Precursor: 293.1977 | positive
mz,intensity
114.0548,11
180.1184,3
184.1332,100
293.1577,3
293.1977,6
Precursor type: [M+H]+
MolecularFormula: C15H24N4O2
Which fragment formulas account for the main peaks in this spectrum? 184.1332 C10H18NO2+; 114.0548 C5H8NO2+
The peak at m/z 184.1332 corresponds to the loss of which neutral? C5H7N3
Canonical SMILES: CC(Cn1cc(C2CC2)nn1)NC(=O)C1(C)CCCOC1
Instrument: Orbitrap ID-X
Which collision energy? NCE 15
